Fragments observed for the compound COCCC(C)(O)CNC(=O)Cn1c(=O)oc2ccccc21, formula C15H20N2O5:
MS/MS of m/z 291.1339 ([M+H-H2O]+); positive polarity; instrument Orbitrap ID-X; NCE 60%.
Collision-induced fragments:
45.0336 4
53.0387 6
67.0543 6
77.0387 10
84.0809 20
95.0494 64
96.0809 2
104.0497 15
105.0450 25
148.0399 100
